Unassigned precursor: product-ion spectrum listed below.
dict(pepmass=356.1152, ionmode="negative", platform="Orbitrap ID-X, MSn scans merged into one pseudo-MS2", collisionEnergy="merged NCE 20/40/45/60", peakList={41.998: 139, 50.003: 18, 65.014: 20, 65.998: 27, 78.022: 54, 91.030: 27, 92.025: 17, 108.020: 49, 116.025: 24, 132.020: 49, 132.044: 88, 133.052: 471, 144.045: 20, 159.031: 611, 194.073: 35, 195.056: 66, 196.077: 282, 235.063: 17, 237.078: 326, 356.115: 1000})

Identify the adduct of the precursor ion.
[M-H]-
Write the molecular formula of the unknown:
C20H15N5O2
What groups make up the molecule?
amide; benzene ring; pyridine
Give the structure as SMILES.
O=C(Nc1ccccc1)c1cccc(C(=O)Nc2ccc3nncn3c2)c1
